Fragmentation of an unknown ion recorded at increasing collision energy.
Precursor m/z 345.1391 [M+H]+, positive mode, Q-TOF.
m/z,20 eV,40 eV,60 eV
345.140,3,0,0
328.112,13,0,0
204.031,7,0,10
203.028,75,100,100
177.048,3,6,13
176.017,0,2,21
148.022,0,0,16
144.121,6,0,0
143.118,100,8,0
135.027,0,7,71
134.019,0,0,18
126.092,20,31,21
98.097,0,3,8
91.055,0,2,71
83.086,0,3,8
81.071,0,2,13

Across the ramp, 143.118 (C7H15N2O+) is the base peak at the low end and 203.028 (C10H7N2OS+) at the high end.
{"fragments": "328.112 C17H18N3O2S+, 203.028 C10H7N2OS+, 177.048 C9H9N2S+, 143.118 C7H15N2O+, 126.092 C7H12NO+, 91.055 C7H7+, 81.071 C6H9+", "formula": "C17H20N4O2S", "smiles": "C1(NC(=O)Nc2nc(-c3ccccc3)cs2)CCCCC1C(N)=O"}
